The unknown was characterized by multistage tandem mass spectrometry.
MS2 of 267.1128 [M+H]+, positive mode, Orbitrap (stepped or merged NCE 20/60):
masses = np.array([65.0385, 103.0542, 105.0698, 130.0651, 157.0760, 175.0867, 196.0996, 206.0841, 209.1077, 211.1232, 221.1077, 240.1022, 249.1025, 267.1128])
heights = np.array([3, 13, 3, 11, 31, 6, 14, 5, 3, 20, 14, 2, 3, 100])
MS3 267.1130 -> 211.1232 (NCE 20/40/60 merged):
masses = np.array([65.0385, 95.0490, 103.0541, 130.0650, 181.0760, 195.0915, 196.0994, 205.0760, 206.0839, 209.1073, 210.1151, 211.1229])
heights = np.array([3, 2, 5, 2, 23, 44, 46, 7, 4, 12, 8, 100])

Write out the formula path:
C16H15N2O2+ -(C2O2)-> C14H15N2+
Question: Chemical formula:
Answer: C16H14N2O2
Question: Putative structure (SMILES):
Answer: Cc1cc2ncc(-c3ccc(O)c(O)c3)nc2cc1C
Question: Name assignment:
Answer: Tyrphostin AG1433
